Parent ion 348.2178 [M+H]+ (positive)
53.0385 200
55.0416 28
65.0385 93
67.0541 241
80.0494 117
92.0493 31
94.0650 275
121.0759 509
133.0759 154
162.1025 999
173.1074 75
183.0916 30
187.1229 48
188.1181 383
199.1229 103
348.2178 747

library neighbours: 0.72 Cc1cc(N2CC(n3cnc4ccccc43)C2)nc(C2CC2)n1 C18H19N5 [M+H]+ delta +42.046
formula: C21H25N5
rdbe: 12
groups: benzene ring, imidazole, pyrimidine
smiles: c1ccc2nc(C(C)C)n(C3CN(c4nc(C)nc5c4CCC5)C3)c2c1
instrument: Orbitrap ID-X, MSn scans merged into one pseudo-MS2
collision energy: merged NCE 20/40/45/60
